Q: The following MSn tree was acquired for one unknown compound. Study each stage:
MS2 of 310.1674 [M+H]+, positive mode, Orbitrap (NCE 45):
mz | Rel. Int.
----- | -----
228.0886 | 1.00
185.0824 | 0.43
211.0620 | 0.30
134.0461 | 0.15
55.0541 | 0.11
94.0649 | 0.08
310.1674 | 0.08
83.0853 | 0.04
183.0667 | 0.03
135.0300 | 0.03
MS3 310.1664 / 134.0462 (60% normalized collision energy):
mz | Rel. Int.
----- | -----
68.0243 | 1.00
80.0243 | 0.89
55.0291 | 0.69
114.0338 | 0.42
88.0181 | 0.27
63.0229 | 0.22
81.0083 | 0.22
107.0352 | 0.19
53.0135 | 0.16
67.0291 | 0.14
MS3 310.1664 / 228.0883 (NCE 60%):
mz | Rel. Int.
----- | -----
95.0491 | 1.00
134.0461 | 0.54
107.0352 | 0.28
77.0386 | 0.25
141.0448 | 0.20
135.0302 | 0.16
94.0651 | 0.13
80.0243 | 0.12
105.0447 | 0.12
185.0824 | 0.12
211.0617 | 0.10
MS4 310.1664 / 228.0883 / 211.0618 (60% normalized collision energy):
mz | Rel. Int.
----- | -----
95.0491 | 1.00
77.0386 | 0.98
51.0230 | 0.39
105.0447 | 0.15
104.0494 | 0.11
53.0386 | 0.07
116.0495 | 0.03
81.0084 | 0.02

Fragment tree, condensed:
C17H20N5O+, minus C12H16O gives C5H4N5+
C17H20N5O+, minus C6H10 gives C11H10N5O+, minus H3N gives C11H7N4O+
FORMULA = C17H19N5O
SMILES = C1CCC(Nc2nc(Oc3ccccc3)nc3nc[nH]c23)CC1
